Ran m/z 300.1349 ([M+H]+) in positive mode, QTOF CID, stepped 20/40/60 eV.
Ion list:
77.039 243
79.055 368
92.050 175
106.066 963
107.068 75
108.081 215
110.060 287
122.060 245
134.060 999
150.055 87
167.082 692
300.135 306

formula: C16H17N3O3
precursor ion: C16H18N3O3+
fragments: 167.082 C8H11N2O2+; 134.060 C8H8NO+; 122.060 C7H8NO+; 110.060 C6H8NO+; 108.081 C7H10N+; 106.066 C7H8N+; 79.055 C6H7+; 77.039 C6H5+
groups: amide; benzene ring
smiles: NC(=O)COc1cccc(NC(=O)c2cc[nH]c2C2CC2)c1
name: N-[3-(carbamoylmethoxy)phenyl]-2-cyclopropyl-1H-pyrrole-3-carboxamide
